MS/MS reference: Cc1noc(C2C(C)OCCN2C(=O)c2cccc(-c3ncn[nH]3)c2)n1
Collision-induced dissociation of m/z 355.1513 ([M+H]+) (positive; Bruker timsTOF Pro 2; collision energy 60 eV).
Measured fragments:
strong (>30%): 117.045 144.056 [C8H6N3+]
medium (5-30%): 90.034 [C6H4N+] 172.051 [C9H6N3O+]
weak (<5%): 89.039 [C7H5+] 102.034 [C7H4N+] 116.050 [C8H6N+]
